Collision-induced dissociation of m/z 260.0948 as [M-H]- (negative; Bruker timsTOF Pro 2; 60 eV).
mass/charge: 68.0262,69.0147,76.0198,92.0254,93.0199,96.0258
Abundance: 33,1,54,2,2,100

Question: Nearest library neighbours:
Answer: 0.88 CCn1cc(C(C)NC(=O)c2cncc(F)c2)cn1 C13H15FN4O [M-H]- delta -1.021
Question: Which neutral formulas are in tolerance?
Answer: C12H12FN5O (-2.0 ppm), C7H12F5N5 (+3.0 ppm), C11H16FNO5 (+3.2 ppm), C6H17ClFN5O3 (+6.4 ppm), C12H17F2NOS (+8.4 ppm); 16 CHNOPSFCl formulas within 10 ppm
Question: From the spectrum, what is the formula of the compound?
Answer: C12H12FN5O
Question: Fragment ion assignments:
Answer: 96.0258 C5H3FN-; 76.0198 C5H2N-; 68.0262 C2H2N3-
Question: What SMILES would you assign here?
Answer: Fc1cncc(C(=O)NC2CCCn3ncnc32)c1
Question: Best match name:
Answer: 5-fluoro-N-{5H,6H,7H,8H-[1,2,4]triazolo[1,5-a]pyridin-8-yl}pyridine-3-carboxamide
